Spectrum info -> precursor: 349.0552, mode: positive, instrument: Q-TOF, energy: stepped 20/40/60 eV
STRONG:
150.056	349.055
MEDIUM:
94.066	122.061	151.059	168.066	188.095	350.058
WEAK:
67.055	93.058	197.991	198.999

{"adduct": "[M+H]+", "formula": "C16H17BrN2O2", "smiles": "Cc1cc(Br)ccc1N(C)C(=O)c1coc(CC2CC2)n1"}
